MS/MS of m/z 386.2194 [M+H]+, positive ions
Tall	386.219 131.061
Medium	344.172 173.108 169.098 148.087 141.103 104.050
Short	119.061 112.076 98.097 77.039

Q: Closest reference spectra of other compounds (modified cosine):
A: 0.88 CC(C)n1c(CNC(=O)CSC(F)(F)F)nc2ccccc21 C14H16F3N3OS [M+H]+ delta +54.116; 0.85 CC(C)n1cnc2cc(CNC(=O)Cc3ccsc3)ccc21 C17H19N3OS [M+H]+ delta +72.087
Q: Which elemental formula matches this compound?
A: C20H27N5O3
Q: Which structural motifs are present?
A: amide; imide; urea; benzene ring; imidazole
Q: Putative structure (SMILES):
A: O=C(CN1C(=O)NC(CC)(CC)C1=O)NCc1nc2ccccc2n1C(C)C
Q: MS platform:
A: Bruker timsTOF Pro 2
Q: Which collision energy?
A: stepped 20/40/60 eV
Q: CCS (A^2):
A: 194.0
